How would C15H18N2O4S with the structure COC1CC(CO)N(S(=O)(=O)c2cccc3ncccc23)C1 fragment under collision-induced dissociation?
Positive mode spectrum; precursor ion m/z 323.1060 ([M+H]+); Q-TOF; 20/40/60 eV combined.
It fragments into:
# m/z (Th), Abund, Ion
102.0472, 4.7, 
128.0501, 4.3, C9H6N+
129.0583, 59.7, C9H7N+
130.0868, 4.9, C6H12NO2+
146.0606, 4.9, 
194.0278, 3.8, C9H8NO2S+
210.0225, 5.3, 
323.1071, 100.0, C15H19N2O4S+
